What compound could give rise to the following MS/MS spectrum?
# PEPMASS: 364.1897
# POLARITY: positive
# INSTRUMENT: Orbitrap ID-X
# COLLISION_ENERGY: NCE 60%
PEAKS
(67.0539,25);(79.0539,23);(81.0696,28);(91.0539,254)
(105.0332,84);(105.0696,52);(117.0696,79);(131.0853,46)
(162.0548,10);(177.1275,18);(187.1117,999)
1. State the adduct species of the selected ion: [M+H]+
2. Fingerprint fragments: 105.0332 = benzoyl; 91.0539 = benzyl/tropylium
3. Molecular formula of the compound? C23H25NO3
4. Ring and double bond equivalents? 12
5. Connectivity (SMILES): Cc1ccc2c(c1)C(O)(CC(=O)c1ccc(C3CCCCC3)cc1)C(=O)N2
6. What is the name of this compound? 3-[2-(4-cyclohexylphenyl)-2-oxoethyl]-3-hydroxy-5-methyl-1,3-dihydro-2H-indol-2-one
